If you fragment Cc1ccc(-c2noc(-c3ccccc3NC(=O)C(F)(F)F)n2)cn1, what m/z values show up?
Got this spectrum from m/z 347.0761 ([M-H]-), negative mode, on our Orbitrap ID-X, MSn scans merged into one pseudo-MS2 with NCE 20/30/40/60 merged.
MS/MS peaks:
[68.995, 100.0](CF3-) [157.028, 2.5](C8H3N3O-) [158.036, 87.4](C8H4N3O-) [160.032, 4.5] [180.038, 5.4] [227.031, 70.6] [228.039, 28.7](C9H5F3N3O-) [277.072, 7.9](C15H9N4O2-) [347.077, 80.2](C16H10F3N4O2-)
